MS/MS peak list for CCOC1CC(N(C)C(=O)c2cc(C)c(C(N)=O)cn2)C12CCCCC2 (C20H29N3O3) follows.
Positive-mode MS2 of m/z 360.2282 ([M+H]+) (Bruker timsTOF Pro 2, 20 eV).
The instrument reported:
**tall, >30%** 121.1020 [C9H13+] / 167.1437 [C11H19O+] / 194.0929 [C9H12N3O2+] / 314.1862 [C18H24N3O2+] / 360.2280 [C20H30N3O3+]
**medium, 5-30%** 79.0545 [C6H7+] / 81.0700 [C6H9+] / 85.0650 [C5H9O+] / 93.0704 [C7H9+] / 123.1167 [C9H15+] / 139.1128 [C9H15O+]
**short, <5%** 67.0541 [C5H7+] / 95.0861 [C7H11+] / 111.1171 [C8H15+] / 176.0827 [C9H10N3O+] / 206.0919 [C10H12N3O2+]
CCS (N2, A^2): 193.2
